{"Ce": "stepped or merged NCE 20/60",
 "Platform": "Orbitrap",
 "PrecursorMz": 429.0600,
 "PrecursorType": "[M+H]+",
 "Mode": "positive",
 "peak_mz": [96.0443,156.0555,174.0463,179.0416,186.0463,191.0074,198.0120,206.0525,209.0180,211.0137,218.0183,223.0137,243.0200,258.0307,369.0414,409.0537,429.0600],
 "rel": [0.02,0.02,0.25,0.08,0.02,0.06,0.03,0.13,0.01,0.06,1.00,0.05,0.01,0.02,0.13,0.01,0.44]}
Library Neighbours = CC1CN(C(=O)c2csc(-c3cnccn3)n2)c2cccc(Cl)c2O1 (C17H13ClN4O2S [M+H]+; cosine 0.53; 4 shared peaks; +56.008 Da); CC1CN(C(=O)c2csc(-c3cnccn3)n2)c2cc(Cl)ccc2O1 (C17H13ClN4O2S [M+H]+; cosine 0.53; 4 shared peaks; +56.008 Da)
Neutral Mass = 428.0530
Candidate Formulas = C22H14F2O5S (-0.6 ppm), C18H10F6N4S (-0.7 ppm), C15H17ClF4N4S2 (+1.9 ppm), C15H20ClF2N2O4PS (-2.5 ppm); 163 CHNOPSFCl formulas within 5 ppm
Formula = C18H10F6N4S
Groups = aniline nitrogen; benzene ring; pyridine; imidazole; thiazole; trifluoromethyl
Smiles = FC(F)(F)c1ccc(Nc2nc(-c3c(C(F)(F)F)nc4ccccn34)cs2)cc1
Name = Antitumor Compound 1
